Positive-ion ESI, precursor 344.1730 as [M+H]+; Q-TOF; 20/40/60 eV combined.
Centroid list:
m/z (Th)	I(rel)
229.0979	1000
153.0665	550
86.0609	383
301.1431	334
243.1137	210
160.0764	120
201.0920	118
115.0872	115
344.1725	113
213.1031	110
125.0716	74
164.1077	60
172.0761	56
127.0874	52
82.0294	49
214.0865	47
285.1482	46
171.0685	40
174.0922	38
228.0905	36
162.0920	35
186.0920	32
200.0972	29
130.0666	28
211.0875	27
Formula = C17H21N5O3
Smiles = COc1ccc2c(c1NC(=O)c1cn(CC(=O)N(C)C)nn1)CCC2
